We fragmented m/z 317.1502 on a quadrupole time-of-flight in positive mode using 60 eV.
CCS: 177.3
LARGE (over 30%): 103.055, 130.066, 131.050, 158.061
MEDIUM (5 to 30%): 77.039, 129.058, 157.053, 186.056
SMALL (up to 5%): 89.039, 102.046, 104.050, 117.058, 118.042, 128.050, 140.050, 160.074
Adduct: [M+H]+
Formula: C17H20N2O4
Smiles: CCC(C)(NC(=O)c1ccc(-c2ccco2)nc1C)C(=O)OC
Name: methyl 2-{[6-(furan-2-yl)-2-methylpyridin-3-yl]formamido}-2-methylbutanoate
